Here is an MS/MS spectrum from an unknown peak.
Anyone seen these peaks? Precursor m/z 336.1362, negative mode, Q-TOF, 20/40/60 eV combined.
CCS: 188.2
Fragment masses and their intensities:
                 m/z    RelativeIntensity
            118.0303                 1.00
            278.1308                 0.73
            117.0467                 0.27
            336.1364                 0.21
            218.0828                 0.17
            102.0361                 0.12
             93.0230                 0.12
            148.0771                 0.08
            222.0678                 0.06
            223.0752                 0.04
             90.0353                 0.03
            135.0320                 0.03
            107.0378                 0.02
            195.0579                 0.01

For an [M-H]- ion, the uncharged species has mass 336.1362 + 1.0073 = 337.1435 Da.
My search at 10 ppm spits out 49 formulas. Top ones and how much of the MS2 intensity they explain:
C16H20FN3O4 -0.9 ppm, 98%
C17H24NO4P -2.4 ppm, 98%
C19H19N3O3 +2.5 ppm, 100%
C9H17F2N9O3 +3.7 ppm, 98%
C12H16FN9O2 +7.1 ppm, 98%
Formula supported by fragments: C19H19N3O3, +2.5 ppm, RDBE 12.
Fragment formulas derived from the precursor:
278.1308 C17H16N3O-, loss of C2H2O2
218.0828 C12H12NO3-, loss of C7H6N2
118.0303 C7H4NO-, loss of C12H14N2O2
117.0467 C7H5N2-, loss of C12H13NO3
102.0361 C7H4N-, loss of C12H14N2O3
Product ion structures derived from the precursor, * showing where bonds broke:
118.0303 *Oc1ccc(C#N)cc1
102.0361 *c1ccc(C#N)cc1
Annotation: N#Cc1ccc(OCC(=O)NCc2ccnc(OCC3CC3)c2)cc1, C19H19N3O3
